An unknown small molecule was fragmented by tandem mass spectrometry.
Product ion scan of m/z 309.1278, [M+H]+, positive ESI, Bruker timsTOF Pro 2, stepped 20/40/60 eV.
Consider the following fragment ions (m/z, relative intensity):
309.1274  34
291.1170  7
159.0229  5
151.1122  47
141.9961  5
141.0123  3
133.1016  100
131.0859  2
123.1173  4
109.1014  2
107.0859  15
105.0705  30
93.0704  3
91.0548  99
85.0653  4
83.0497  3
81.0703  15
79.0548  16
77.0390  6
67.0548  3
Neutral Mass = 308.1195
Precursor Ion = C15H21N2O3S+
Fragments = 291.1170 C15H19N2O2S+; 151.1122 C10H15O+; 133.1016 C10H13+; 107.0859 C8H11+; 105.0705 C8H9+; 91.0548 C7H7+; 81.0703 C6H9+; 79.0548 C6H7+
Neutral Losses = H2O (water) to 291.1170
Formula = C15H20N2O3S
Rdbe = 7
Groups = carboxylic acid; amide; thiazole
Smiles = C(=O)(O)c1csc(CNC(=O)C2CC2C2CCCCC2)n1
Name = 2-{[(2-cyclohexylcyclopropyl)formamido]methyl}-1,3-thiazole-4-carboxylic acid
